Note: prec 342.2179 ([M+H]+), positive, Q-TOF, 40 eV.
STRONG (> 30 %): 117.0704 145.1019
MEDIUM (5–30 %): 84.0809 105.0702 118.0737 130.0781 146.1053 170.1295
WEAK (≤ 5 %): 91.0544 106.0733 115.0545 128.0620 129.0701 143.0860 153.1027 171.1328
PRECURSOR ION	C20H28N3O2+
DIAGNOSTIC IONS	84.0809 = tetrahydropyridinium (piperidine type)
FORMULA	C20H27N3O2
SMILES	C1C(N2CCNC2=O)CCCN1C(=O)C1(c2cccc(C)c2)CCC1
NAME	1-{1-[1-(3-methylphenyl)cyclobutanecarbonyl]piperidin-3-yl}imidazolidin-2-one
